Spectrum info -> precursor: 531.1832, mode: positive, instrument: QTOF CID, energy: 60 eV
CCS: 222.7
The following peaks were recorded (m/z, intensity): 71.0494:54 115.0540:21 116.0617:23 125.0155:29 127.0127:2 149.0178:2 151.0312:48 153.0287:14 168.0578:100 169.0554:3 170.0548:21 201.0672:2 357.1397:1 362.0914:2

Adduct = [2M+H]+
Formula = C14H16ClNO2
Diagnostic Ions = 125.0155 = chlorobenzyl
Rdbe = 7
Smiles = c1ccc(C2CC2NC(=O)C2CCCO2)cc1Cl
